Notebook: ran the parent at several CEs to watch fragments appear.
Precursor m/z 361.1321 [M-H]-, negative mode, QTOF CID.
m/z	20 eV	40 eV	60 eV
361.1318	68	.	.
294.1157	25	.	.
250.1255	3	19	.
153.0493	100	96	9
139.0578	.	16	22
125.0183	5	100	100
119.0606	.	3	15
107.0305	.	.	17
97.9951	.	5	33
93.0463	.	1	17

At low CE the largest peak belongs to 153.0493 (C7H9N2S-); by high CE, 125.0183 (C5H5N2S-) is largest.
Elemental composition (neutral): C15H21F3N4OS. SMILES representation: O=C(NCC1CCN(CC(F)(F)F)C1)Nc1nc(C2CCC2)cs1.
